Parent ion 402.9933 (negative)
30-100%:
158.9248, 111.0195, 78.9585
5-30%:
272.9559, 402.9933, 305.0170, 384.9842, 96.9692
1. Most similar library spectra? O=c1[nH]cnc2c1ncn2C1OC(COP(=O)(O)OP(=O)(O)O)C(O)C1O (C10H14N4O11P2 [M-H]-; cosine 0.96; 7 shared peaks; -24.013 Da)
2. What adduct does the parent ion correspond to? [M-H]-
3. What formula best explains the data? C9H14N2O12P2
4. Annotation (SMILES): OC1C(COP(=O)(O)OP(=O)(O)O)OC(n2ccc(=O)[nH]c2=O)C1O
5. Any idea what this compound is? UDP
6. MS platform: Orbitrap ID-X
7. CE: NCE 30%
